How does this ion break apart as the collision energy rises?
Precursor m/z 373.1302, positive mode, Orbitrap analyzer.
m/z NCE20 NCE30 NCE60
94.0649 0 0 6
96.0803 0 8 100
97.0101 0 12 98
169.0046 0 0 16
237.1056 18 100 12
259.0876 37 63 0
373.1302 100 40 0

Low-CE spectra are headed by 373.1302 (C16H22N4NaO3S+); high-CE spectra are headed by 96.0803 (C6H10N+).
{"adduct": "[M+Na]+", "fragments": "259.0876 C12H16N2NaOS+, 237.1056 C12H17N2OS+, 97.0101 C5H5S+, 96.0803 C6H10N+", "formula": "C16H22N4O3S", "smiles": "COCc1noc(C2CCCCN2CC(=O)NCc2cccs2)n1"}
